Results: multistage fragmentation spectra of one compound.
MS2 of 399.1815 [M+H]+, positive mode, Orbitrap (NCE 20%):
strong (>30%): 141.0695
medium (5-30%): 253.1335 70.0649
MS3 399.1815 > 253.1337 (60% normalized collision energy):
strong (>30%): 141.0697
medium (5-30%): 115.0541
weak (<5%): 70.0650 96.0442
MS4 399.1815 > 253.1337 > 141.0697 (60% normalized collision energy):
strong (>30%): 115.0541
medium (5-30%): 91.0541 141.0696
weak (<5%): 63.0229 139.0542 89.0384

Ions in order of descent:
C24H23N4O2+ -(C8H6N2O)-> C16H17N2O+ -(C5H8N2O)-> C11H9+
FORMULA: C24H22N4O2
SMILES: O=C(NCc1cccc2ccccc12)N1CCC(Oc2cnc3ccccc3n2)C1
